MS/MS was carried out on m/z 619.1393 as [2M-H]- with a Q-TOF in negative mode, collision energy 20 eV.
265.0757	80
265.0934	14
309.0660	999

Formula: C12H14N4O4S
Precursor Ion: C24H27N8O8S2-
Fragments: 309.0660 C12H13N4O4S-
